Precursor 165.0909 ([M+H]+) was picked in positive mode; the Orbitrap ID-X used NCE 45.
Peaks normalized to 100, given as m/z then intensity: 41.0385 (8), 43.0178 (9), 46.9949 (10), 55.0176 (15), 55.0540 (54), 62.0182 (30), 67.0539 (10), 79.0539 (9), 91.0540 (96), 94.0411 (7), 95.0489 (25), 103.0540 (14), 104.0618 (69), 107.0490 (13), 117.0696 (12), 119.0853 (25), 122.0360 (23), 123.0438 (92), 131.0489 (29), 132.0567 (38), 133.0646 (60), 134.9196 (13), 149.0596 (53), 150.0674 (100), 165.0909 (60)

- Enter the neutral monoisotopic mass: 164.0837
- Formula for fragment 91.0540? C7H7+
- Losses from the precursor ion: CH3 (a methyl radical) to 150.0674, C3H6 (propene) to 123.0438, C3H6O2 (C3H6O2 (methyl acetate or propionic acid)) to 91.0540
- What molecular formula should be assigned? C10H12O2
- Structural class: Tropones / Tropolones
- SMILES: CC(C)c1cccc(O)c(=O)c1
- Known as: hinokitiol
- Natural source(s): Thujopsis dolabrata, Thuja plicata, among others
